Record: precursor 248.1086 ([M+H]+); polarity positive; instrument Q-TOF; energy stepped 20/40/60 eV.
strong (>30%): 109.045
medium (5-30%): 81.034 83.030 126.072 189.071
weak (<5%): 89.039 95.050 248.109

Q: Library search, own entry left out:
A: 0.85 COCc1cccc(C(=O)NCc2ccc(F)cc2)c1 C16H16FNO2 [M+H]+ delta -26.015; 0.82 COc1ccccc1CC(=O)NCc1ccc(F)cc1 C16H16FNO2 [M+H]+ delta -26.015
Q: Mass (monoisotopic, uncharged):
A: 247.1009
Q: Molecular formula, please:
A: C14H14FNO2
Q: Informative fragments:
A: 109.045 = fluorobenzyl
Q: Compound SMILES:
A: O=C(CCc1ccco1)NCc1ccccc1F
Q: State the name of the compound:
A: N-[(2-fluorophenyl)methyl]-3-(furan-2-yl)propanamide
